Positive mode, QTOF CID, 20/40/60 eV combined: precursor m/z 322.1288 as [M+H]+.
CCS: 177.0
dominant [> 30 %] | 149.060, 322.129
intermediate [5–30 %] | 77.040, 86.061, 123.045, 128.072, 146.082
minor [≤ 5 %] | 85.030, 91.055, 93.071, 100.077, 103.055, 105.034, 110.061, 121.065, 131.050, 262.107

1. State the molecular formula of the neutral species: C16H19NO6
2. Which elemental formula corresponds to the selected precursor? C16H20NO6+
3. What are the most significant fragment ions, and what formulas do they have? 149.060 C9H9O2+, 146.082 C6H12NO3+, 128.072 C6H10NO2+
4. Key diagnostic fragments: 77.040 = phenyl
5. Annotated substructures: carboxylic acid, amide, benzene ring, morpholine
6. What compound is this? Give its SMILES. O=C(O)CC1CN(C(=O)Cc2ccc3c(c2)OCCO3)CCO1
7. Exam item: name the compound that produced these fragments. 2-{4-[2-(2,3-dihydro-1,4-benzodioxin-6-yl)acetyl]morpholin-2-yl}acetic acid
